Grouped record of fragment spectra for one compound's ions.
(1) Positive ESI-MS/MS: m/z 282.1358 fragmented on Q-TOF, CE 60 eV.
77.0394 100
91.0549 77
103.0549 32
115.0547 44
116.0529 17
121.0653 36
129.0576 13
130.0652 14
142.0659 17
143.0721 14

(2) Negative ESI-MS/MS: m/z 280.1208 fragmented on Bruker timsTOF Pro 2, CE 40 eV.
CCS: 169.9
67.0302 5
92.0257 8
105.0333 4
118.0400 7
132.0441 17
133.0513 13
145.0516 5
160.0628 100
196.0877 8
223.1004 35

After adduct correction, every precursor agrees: 281.1285 from 282.1358 as [M+H]+; 281.1281 from 280.1208 as [M-H]-.
Formula: C15H15N5O
Fragments: from the [M-H]- precursor, 196.0877 C12H10N3-; 160.0628 C7H6N5-; 145.0516 C7H5N4-; 92.0257 C4H2N3-; 67.0302 C3H3N2-
Smiles: N(Cc1cccc(CO)c1)c1cncc(-n2cccn2)n1
Name: [3-({[6-(1H-pyrazol-1-yl)pyrazin-2-yl]amino}methyl)phenyl]methanol
